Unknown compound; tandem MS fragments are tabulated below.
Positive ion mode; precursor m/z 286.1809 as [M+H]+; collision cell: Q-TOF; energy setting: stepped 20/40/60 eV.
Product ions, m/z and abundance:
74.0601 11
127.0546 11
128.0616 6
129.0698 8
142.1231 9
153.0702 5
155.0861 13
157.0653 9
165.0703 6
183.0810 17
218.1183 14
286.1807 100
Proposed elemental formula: C18H23NO2. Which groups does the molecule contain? alcohol, secondary amine, benzene ring. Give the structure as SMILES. OC(CNC1CCCC1)COc1cccc2ccccc12.
